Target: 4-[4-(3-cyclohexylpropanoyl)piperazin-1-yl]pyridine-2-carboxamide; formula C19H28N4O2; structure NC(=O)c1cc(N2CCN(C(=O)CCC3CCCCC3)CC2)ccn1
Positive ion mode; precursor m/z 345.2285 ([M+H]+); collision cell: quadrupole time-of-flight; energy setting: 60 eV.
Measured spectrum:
large, >30%	91.054 [C7H7+],95.086 [C7H11+],121.076 [C7H9N2+],162.103 [C9H12N3+],164.119 [C9H14N3+]
medium, 5-30%	67.055 [C5H7+],77.039 [C6H5+],79.054 [C6H7+],80.050 [C5H6N+],93.058 [C6H7N+],93.070 [C7H9+],94.065 [C6H8N+],95.061 [C5H7N2+],107.061 [C6H7N2+],109.102 [C8H13+],119.061 [C7H7N2+],133.077 [C8H9N2+],135.092 [C8H11N2+],206.154 [C13H20NO+],208.170 [C13H22NO+]
CCS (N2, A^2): 194.5
